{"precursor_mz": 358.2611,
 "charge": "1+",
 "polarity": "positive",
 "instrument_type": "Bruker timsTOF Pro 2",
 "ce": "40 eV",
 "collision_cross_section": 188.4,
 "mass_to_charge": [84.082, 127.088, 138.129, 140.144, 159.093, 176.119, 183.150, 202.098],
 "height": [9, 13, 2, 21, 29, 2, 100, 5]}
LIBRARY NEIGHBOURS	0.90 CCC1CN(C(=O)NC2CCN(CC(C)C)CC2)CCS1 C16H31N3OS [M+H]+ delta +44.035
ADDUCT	[M+H]+
FORMULA	C20H31N5O
DIAGNOSTIC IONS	84.082 = tetrahydropyridinium (piperidine type)
SMILES	CC(C)CN1CCC(NC(=O)NCCc2nn(C)c3ccccc23)CC1
